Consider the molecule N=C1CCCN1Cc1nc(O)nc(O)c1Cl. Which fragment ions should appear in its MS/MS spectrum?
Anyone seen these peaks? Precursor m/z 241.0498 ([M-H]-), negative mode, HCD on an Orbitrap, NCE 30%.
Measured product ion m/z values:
Large [> 30 %] at m/z 41.9980 / 144.9802 / 198.0430 / 241.0488.
Medium [5–30 %] at m/z 65.9979.
